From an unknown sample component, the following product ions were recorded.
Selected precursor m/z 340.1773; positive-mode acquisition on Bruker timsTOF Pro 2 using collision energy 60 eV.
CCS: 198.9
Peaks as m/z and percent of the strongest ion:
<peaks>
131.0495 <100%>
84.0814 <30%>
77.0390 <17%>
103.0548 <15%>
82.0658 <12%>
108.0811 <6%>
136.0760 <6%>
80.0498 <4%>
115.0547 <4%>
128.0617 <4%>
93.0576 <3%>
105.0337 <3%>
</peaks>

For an [M+H]+ ion, the uncharged species has mass 340.1773 - 1.0073 = 339.1700 Da.
Candidate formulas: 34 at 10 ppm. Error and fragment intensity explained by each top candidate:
C18H21N5O2 +1.5 ppm, 98%
C15H22FN5O3 -1.9 ppm, 98%
C17H25NO6 +5.4 ppm, 98%
Fragment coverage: C18H21N5O2 equals C17H25NO6. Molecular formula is C18H21N5O2 (+1.5 ppm, RDBE 11).
My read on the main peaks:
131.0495 C9H7O+, loss of C9H15N5O
103.0548 C8H7+, loss of C10H15N5O2
84.0814 C5H10N+, loss of C13H12N4O2; tetrahydropyridinium (piperidine type)
82.0658 C5H8N+, loss of C13H14N4O2
77.0390 C6H5+, loss of C12H17N5O2; phenyl
Substructures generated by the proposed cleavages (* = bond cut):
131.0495 *Cc1cc2ccccc2o1
84.0814 *C1CCNCC1
82.0658 *C1CCNCC1
The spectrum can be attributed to N-[(1-benzofuran-2-yl)methyl]-5-methyl-1-(piperidin-4-yl)-1H-1,2,3-triazole-4-carboxamide, C18H21N5O2, Cc1c(C(=O)NCc2cc3ccccc3o2)nnn1C1CCNCC1.
